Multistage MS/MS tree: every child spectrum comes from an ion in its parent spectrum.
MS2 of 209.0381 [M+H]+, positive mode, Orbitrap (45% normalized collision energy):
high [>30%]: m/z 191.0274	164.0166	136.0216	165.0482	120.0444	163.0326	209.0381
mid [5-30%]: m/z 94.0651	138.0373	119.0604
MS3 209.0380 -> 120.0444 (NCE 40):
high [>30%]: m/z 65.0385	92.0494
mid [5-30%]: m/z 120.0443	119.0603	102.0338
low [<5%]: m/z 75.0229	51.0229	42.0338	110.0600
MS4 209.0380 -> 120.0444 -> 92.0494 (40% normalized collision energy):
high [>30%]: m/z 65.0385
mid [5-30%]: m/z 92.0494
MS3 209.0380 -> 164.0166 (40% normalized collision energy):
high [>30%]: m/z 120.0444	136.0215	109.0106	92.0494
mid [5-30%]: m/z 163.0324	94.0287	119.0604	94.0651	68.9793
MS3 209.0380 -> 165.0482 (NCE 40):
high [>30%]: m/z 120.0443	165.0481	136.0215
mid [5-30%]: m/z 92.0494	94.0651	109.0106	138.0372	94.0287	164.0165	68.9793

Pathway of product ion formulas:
C9H9N2O2S+ -(CH3NO)-> C8H6NOS+
C9H9N2O2S+ -(CO2)-> C8H9N2S+
Formula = C9H8N2O2S
Name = 4-(4-methyl-1,3-thiazol-5-yl)-1H-pyrrole-3-carboxylic acid
Smiles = Cc1ncsc1-c1c[nH]cc1C(=O)O
